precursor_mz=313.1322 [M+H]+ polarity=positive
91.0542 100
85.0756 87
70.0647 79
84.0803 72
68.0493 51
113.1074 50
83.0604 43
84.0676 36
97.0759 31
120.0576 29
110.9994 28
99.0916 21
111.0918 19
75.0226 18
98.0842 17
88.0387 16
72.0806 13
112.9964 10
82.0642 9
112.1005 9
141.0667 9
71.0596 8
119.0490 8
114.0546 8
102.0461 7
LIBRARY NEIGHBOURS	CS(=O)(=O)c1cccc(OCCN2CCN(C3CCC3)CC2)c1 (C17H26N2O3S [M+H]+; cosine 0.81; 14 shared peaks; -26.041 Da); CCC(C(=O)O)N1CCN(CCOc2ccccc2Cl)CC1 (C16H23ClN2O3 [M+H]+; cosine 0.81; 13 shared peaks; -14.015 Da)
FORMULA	C15H21ClN2O3
SMILES	CCOC(=O)N1CCN(CCOc2ccccc2Cl)CC1
INSTRUMENT	Bruker timsTOF Pro 2
COLLISION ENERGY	60 eV
CCS	173.1
